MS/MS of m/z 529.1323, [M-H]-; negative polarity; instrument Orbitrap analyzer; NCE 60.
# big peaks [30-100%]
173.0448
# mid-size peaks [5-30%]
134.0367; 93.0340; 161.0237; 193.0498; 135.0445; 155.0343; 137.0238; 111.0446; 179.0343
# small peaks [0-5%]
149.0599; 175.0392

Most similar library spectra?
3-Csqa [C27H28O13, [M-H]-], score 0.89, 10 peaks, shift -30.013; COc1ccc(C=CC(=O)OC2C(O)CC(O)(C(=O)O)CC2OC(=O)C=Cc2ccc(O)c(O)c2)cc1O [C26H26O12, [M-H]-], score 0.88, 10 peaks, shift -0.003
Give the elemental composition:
C26H26O12
Report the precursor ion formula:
C26H25O12-
Give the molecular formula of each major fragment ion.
193.0498 C10H9O4-; 173.0448 C7H9O5-; 161.0237 C9H5O3-; 134.0367 C8H6O2-; 93.0340 C6H5O-
How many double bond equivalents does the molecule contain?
14
Biosynthetic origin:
Shikimates and Phenylpropanoids / Phenylpropanoids (C6-C3) / Cinnamic acids and derivatives
Elucidated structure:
c1cc(O)c(O)cc1C=CC(=O)OC1C(O)CC(O)(C(=O)O)CC1OC(=O)C=Cc1ccc(O)c(OC)c1
Which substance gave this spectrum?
4-Caffeoyl-5-feruloylquinic acid
Best-documented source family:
Rubiaceae
